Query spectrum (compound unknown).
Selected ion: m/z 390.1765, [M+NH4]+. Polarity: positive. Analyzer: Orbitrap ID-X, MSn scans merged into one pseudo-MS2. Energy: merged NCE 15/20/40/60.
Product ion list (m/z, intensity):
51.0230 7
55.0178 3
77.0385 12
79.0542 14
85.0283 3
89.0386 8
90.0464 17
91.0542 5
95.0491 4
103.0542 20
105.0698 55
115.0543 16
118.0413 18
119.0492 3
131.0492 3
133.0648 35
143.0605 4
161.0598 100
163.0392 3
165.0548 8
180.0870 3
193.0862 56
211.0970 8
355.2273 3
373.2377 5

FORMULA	C17H24O9
SMILES	COc1cc(C=CCO)cc(OC)c1OC1OC(CO)C(O)C(O)C1O
NAME	Syringin
